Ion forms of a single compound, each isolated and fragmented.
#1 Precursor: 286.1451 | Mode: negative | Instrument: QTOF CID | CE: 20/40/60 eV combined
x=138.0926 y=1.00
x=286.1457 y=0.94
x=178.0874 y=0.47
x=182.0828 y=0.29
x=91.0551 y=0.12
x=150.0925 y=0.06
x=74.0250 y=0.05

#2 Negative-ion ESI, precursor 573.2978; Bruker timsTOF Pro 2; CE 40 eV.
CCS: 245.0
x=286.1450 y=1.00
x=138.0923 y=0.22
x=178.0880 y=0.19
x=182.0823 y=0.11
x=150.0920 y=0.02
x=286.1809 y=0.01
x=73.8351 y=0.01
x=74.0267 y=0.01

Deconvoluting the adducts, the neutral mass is 287.1524 from 286.1451 as [M-H]-; 287.1525 from 573.2978 as [2M-H]-.
Which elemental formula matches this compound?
C17H21NO3
Label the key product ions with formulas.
from the [M-H]- precursor, 182.0828 C9H12NO3-, 178.0874 C10H12NO2-, 150.0925 C9H12NO-, 138.0926 C8H12NO-, 91.0551 C7H7-
Structure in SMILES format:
O=C(O)CN(CCc1ccccc1)C(=O)C1CC=CCC1
